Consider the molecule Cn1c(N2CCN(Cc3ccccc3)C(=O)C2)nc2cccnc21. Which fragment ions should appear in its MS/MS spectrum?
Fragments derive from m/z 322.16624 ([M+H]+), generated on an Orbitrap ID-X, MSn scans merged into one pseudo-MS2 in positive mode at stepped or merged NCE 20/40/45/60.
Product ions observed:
322.16681;73.8 C18H20N5O+|189.07727;4.8 C9H9N4O+|175.09795;18.3 C9H11N4+|161.08221;17.3 C8H9N4+|134.09649;8.5 C9H12N+|91.05409;100.0 C7H7+|65.03851;28.8|63.02288;3.5
